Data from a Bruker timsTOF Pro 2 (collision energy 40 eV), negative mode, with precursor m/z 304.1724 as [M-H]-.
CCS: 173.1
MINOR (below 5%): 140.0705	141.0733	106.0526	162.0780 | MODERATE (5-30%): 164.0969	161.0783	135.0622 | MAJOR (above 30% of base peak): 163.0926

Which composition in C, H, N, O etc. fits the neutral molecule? C18H24FNO2
Product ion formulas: 163.0926 C11H12F-, 161.0783 C11H10F-, 140.0705 C7H10NO2-, 135.0622 C9H8F-
Notes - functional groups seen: amide, alcohol, benzene ring, aryl fluoride
Suggested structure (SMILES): O=C(NCC1CCCC1O)C1(c2cccc(F)c2)CCCC1
